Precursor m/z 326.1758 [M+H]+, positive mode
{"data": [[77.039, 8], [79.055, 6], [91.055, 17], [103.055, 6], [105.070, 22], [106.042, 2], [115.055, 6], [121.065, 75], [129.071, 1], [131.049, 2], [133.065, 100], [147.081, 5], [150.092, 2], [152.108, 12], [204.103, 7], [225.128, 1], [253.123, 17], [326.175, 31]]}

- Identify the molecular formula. C20H23NO3
- Annotate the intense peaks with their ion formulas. 133.065 C9H9O+, 121.065 C8H9O+, 105.070 C8H9+
- Annotated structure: COc1cccc(CN(C)C(=O)CC2OCCc3ccccc32)c1
- Instrument: Bruker timsTOF Pro 2
- Collision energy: 20/40/60 eV combined
- CCS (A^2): 174.8
